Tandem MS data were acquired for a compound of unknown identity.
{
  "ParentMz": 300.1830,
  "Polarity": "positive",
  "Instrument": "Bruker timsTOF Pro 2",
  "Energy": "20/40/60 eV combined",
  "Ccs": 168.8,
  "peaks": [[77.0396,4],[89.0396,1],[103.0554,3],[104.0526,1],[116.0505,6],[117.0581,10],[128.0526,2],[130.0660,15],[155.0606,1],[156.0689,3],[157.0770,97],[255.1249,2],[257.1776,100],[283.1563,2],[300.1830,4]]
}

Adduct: [M+H]+
Formula: C16H21N5O
Smiles: c1(CN2CCCN(C(N)=O)CC2)ccn(-c2ccccc2)n1
